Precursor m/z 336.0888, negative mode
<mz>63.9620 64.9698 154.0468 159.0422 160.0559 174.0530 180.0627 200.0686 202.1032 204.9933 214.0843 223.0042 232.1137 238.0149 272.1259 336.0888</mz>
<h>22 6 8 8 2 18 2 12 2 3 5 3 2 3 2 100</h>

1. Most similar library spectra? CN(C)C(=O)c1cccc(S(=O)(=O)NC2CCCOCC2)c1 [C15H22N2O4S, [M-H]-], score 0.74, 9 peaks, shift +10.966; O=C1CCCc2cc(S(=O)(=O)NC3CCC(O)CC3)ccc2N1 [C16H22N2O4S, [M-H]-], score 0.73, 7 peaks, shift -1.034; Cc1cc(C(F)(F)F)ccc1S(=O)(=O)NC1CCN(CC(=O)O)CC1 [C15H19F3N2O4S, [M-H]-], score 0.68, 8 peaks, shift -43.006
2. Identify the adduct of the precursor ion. [M-H]-
3. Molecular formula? C14H18F3NO3S
4. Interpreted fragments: 159.0422 C8H6F3-; 64.9698 HO2S-; 63.9620 O2S-
5. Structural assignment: c1(S(=O)(=O)NC2CCCOCC2)ccc(C(F)(F)F)cc1C
6. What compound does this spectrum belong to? 2-methyl-N-(oxepan-4-yl)-4-(trifluoromethyl)benzene-1-sulfonamide
7. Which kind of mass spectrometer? Orbitrap ID-X
8. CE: NCE 20/45/60 merged
